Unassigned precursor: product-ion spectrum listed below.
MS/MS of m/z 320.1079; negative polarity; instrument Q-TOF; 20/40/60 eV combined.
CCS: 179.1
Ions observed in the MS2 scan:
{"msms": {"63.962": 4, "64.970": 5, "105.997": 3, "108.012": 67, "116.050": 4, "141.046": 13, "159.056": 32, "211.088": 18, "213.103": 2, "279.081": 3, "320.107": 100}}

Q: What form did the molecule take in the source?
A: [M-H]-
Q: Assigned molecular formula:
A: C15H19N3O3S
Q: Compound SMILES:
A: CCNS(=O)(=O)C1CCN(C(=O)c2cccc3cc[nH]c23)C1
